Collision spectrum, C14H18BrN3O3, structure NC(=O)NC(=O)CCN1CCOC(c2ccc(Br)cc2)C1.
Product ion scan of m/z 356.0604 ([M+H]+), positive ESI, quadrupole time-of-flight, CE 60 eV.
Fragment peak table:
130.066; 100.0 C9H8N+
104.062; 33.1 C8H8+
144.081; 31.9 C10H10N+
174.092; 27.5 C11H12NO+
168.965; 16.0 C7H6Br+
116.062; 13.6 C9H8+
207.975; 9.5 C9H7BrN+
117.069; 9.0 C9H9+
103.055; 8.3 C8H7+
115.054; 6.5 C9H7+
118.077; 6.0 C9H10+
209.993; 5.3 C9H9BrN+
145.052; 5.0
224.007; 4.1 C10H11BrN+
117.058; 3.8
254.018; 3.7 C11H13BrNO+
Ion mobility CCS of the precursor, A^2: 179.8
